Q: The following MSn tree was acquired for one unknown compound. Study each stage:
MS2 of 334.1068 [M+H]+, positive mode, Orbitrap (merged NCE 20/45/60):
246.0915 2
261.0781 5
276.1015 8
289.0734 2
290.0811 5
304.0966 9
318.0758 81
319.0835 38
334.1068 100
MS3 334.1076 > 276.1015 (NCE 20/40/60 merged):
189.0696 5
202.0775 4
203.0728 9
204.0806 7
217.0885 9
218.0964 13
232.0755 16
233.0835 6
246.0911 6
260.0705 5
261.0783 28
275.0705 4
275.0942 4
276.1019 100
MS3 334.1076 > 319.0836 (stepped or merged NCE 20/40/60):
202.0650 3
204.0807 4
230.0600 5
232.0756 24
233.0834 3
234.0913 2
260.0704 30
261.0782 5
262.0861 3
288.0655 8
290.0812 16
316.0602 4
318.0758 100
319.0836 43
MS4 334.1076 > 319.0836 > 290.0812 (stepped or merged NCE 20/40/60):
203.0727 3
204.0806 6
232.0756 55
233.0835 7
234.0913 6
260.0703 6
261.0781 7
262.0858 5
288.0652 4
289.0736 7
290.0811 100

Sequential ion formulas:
C20H16NO4+ -(C2H2O2)-> C18H14NO2+
C20H16NO4+ -(CH3)-> C19H13NO4+ -(CHO)-> C18H12NO3+
- Deduce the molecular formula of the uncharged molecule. C20H15NO4
- So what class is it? Alkaloids and derivatives > Benzophenanthridine alkaloids
- Exam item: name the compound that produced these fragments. Dihydrosanguinarine
- Best-matching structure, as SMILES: CN1Cc2c(ccc3c2OCO3)-c2ccc3cc4c(cc3c21)OCO4
- List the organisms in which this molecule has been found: Chelidonium majus, Papaver somniferum, Papaver bracteatum and others
